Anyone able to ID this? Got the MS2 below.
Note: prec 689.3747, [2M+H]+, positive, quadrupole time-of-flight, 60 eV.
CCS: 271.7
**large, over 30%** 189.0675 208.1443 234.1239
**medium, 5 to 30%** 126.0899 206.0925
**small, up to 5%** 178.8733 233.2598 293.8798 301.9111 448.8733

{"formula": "C18H24N4O3", "smiles": "CCN1C(=O)CCC(C(=O)NCCc2ccco2)C1c1ccnn1C"}
